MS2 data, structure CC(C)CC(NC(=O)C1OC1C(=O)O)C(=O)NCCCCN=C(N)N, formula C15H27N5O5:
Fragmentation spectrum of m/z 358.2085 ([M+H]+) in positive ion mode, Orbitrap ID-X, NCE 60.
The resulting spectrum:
72.081 <1.00> <C4H10N+>, 69.070 <0.42> <C5H9+>, 86.096 <0.26> <C5H12N+>, 132.029 <0.23> <C4H6NO4+>, 114.102 <0.21> <C5H12N3+>, 71.013 <0.21> <C3H3O2+>, 89.023 <0.17> <C3H5O3+>, 97.076 <0.16> <C5H9N2+>, 144.029 <0.14> <C5H6NO4+>, 200.092 <0.12> <C9H14NO4+>, 88.039 <0.06> <C3H6NO2+>, 43.018 <0.05> <C2H3O+>, 84.081 <0.05> <C5H10N+>, 101.023 <0.05> <C4H5O3+>, 55.054 <0.05> <C4H7+>, 55.018 <0.04> <C3H3O+>
